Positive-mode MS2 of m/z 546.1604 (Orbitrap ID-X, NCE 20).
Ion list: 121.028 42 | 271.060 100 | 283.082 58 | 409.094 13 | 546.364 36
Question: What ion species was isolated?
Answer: [M+NH4]+
Question: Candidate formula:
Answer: C26H24O12
